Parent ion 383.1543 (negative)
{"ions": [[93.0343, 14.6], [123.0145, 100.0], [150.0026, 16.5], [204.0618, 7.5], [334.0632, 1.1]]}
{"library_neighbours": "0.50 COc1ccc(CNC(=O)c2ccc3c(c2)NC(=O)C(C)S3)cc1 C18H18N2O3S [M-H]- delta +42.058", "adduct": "[M-H]-", "formula": "C20H24N4O2S", "smiles": "Cn1ccnc1Sc1ccc(NC(=O)C2CCN(C(=O)C3CC3)CC2)cc1", "instrument": "Bruker timsTOF Pro 2", "collision_energy": "60 eV", "ccs": "217.2"}
